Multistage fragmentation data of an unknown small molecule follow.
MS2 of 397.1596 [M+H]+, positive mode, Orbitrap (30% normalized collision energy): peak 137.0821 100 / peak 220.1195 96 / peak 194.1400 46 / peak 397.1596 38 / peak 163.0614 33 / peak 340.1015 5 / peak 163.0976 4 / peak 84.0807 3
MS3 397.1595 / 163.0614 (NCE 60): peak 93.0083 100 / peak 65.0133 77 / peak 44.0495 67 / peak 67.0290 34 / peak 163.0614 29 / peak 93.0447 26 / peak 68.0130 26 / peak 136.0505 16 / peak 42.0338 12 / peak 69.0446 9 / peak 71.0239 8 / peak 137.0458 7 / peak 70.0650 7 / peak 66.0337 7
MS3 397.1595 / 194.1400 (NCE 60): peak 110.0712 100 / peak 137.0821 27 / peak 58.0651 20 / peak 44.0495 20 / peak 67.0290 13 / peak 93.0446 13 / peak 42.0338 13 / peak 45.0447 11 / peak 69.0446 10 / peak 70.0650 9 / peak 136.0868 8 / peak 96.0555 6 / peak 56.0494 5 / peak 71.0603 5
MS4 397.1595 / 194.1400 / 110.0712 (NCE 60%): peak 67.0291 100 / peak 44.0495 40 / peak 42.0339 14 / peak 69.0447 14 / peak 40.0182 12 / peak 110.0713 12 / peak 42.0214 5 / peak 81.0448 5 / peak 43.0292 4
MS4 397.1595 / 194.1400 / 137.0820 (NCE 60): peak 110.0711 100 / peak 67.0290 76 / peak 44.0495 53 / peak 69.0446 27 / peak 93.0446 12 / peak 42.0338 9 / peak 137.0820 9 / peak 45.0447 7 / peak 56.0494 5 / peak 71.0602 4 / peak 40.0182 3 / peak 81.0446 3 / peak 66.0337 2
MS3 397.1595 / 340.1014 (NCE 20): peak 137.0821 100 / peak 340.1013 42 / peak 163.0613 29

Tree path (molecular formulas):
C17H20F3N6O2+, minus C10H13F3N2O gives C7H7N4O+
C17H20F3N6O2+, minus C8H4F3NO2 gives C9H16N5+, minus C3H7N gives C6H9N4+
C17H20F3N6O2+, minus C3H7N gives C14H13F3N5O2+
formula	C17H19F3N6O2
smiles	c1cc(OC(F)(F)F)ccc1NC(=O)Nc1cc(N2CCN(C)CC2)ncn1
